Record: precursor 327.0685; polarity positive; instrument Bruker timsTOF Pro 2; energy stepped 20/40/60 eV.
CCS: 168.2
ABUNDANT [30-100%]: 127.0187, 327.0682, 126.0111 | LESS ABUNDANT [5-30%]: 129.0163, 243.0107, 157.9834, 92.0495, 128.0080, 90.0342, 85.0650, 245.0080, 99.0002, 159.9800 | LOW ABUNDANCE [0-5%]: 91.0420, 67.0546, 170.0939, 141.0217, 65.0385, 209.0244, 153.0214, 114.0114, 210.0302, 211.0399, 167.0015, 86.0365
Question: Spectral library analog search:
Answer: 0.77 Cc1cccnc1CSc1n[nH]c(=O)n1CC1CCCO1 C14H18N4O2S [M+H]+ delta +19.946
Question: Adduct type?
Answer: [M+H]+
Question: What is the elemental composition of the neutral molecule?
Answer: C13H15ClN4O2S
Question: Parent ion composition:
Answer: C13H16ClN4O2S+
Question: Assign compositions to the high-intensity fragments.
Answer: 243.0107 C8H8ClN4OS+; 157.9834 C6H5ClNS+; 126.0111 C6H5ClN+; 92.0495 C6H6N+; 91.0420 C6H5N+; 90.0342 C6H4N+; 85.0650 C5H9O+; 67.0546 C5H7+
Question: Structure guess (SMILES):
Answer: O=c1[nH]nc(SCc2ccc(Cl)cn2)n1CC1CCCO1
